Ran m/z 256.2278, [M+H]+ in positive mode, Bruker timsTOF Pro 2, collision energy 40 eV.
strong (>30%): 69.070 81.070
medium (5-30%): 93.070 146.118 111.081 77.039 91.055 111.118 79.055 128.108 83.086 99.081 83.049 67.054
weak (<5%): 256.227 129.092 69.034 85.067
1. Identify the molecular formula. C15H29NO2
2. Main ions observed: 146.118 C7H16NO2+; 111.118 C8H15+; 111.081 C7H11O+; 93.070 C7H9+; 91.055 C7H7+; 81.070 C6H9+; 77.039 C6H5+; 69.070 C5H9+
3. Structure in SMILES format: CC1CCCC(NCC2(CCO)CCOC2)C1C
4. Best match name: 2-(3-{[(2,3-dimethylcyclohexyl)amino]methyl}oxolan-3-yl)ethan-1-ol
